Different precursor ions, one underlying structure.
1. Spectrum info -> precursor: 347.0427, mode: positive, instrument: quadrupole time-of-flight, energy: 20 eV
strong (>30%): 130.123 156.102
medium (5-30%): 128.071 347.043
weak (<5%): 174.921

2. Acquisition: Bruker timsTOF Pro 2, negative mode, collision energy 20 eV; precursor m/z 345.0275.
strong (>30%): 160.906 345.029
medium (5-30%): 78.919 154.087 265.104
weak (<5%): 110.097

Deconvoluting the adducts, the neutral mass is 346.0354 from 347.0427 as [M+H]+, 346.0348 from 345.0275 as [M-H]-.
formula: C13H19BrN2O2S
fragments: from the [M+H]+ precursor, 174.921 C5H4BrS+, 156.102 C8H14NO2+, 130.123 C7H16NO+, 128.071 C6H10NO2+
smiles: O=C(NCc1sccc1Br)N1CCCCC1CCO
